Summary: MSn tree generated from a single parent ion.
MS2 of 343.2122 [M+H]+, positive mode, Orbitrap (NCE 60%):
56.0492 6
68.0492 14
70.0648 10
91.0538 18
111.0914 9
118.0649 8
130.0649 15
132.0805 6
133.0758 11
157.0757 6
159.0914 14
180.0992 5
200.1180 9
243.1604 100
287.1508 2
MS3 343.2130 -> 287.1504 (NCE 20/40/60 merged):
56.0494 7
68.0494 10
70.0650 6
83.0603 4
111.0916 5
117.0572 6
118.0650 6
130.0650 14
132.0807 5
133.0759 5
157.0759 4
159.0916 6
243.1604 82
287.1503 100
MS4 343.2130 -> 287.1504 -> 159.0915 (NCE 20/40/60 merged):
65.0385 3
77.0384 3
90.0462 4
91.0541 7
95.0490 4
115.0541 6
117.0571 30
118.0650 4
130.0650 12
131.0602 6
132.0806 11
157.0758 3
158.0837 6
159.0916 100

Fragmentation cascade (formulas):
C19H27N4O2+ -(C4H8)-> C15H19N4O2+ -(C5H8N2O2)-> C10H11N2+
Q: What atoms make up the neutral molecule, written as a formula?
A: C19H26N4O2
Q: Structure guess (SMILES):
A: Cc1cc(N2CCN(C(=O)OC(C)(C)C)CC2)n(-c2ccccc2)n1
